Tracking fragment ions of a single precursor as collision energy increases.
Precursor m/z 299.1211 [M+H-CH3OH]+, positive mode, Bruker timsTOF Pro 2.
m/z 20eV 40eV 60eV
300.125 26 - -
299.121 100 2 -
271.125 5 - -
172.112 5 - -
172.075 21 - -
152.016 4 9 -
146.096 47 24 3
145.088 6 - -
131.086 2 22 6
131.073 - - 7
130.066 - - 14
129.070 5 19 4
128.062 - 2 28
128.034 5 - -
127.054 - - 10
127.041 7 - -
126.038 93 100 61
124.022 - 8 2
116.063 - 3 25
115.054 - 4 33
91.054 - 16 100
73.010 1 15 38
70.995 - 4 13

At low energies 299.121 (C17H19N2OS+) dominates the spectrum; 91.054 (C7H7+) does so at high energies.
Main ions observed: 172.075 C11H10NO+, 146.096 C10H12N+, 131.086 C10H11+, 130.066 C9H8N+, 129.070 C10H9+, 128.062 C10H8+, 127.054 C10H7+, 126.038 C6H8NS+. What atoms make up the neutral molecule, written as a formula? C18H22N2O2S. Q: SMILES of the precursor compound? COC(C)c1nc(C)c(C(=O)N2CCc3ccccc3CC2)s1.
